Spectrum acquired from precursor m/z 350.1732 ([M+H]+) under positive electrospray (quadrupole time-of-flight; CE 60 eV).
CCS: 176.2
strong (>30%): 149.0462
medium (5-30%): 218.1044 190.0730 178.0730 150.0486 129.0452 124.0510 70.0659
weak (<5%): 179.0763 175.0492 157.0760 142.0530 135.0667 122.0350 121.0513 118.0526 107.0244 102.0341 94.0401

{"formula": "C18H19N7O", "groups": "aniline nitrogen; nitrile; benzene ring; pyrrolidine; pyrazole; pyrimidine", "smiles": "c1c(C#N)cccc1N(C)C1CCN(c2nc3c(cnn3C)c(=O)[nH]2)C1"}
